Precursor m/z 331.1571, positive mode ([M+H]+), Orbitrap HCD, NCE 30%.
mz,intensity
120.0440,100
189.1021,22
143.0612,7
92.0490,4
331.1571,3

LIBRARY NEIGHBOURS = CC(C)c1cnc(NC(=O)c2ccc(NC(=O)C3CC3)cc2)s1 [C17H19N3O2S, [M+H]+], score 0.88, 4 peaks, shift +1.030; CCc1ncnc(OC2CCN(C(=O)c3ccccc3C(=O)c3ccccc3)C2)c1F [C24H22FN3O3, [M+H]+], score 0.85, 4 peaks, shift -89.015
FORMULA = C17H19FN4O2
FRAGMENTS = 189.1021 C11H13N2O+, 143.0612 C6H8FN2O+, 120.0440 C7H6NO+
SMILES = n1cnc(CC)c(F)c1OC1CCN(C(=O)c2cccnc2C)C1
